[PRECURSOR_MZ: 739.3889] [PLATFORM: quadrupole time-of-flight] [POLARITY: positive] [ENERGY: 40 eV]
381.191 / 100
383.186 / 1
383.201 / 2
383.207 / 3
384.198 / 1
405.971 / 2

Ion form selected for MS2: [2M+Na]+. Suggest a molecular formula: C19H26N4O3.
